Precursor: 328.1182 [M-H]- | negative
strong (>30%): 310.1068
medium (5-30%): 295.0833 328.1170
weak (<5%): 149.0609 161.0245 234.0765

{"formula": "C18H19NO5", "neutral_losses": "H2O (water) to 310.1068", "class": "Hydroxycinnamic acids and derivatives", "smiles": "COc1cc(C=CC(=O)NCC(O)c2ccc(O)cc2)ccc1O", "name": "N-trans-Feruloyloctopamine", "instrument": "Orbitrap ID-X", "collision_energy": "NCE 20%"}
